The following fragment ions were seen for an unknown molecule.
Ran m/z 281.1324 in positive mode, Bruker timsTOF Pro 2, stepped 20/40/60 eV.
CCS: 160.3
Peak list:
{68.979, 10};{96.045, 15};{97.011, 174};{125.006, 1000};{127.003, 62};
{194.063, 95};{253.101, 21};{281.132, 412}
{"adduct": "[M+H]+", "neutral_mass": "280.1245", "fragments": "194.063 C10H12NOS+; 125.006 C6H5OS+; 97.011 C5H5S+", "neutral_losses": "C4H9NO (morpholine) to 194.063", "formula": "C14H20N2O2S", "rdbe": "6", "smiles": "Cc1cscc1C(=O)N1CCC(N2CCOCC2)C1"}
